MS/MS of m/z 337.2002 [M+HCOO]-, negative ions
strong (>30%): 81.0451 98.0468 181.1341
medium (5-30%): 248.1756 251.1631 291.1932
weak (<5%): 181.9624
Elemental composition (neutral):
C14H24N6O
Formula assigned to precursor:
C15H25N6O3-
Give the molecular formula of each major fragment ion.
291.1932 C14H23N6O-, 251.1631 C11H19N6O-, 181.1341 C10H17N2O-, 98.0468 C2H4N5-
Report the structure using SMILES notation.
CCC1(CNC(=O)NCc2nnnn2C2CC2)CCCC1
MS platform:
Bruker timsTOF Pro 2
Energy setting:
40 eV
Collision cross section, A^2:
180.7
